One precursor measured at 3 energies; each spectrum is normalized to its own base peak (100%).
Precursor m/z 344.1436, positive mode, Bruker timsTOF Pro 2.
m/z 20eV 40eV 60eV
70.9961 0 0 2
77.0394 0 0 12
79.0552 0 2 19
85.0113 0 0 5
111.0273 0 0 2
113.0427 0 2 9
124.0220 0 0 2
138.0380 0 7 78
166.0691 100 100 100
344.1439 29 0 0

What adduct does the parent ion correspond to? [M+H]+
Best-fit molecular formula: C18H21N3O2S
Proposed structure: Cc1ccc(NC(=O)C(=O)NC(C)c2nc3c(s2)CCCC3)cc1
